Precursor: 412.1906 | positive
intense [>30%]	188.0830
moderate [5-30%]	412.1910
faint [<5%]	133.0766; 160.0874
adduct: [M+H]+
neutral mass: 411.1826
candidate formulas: C16H30FN3O6S (-1.5 ppm), C11H29Cl2F2N9O (-1.7 ppm), C22H26ClN5O (+1.8 ppm), C10H28F2N7O6P (+6.4 ppm), C11H29F3N7O2PS (+9.7 ppm); 104 CHNOPSFCl formulas within 10 ppm
formula: C22H26ClN5O
fragments: 160.0874 C9H10N3+
smiles: Cc1cc(C)n2nc(C)c(C(=O)NCC3CCN(c4cc(Cl)ccc4C)C3)c2n1
instrument: Bruker timsTOF Pro 2
collision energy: stepped 20/40/60 eV
ccs: 202.1
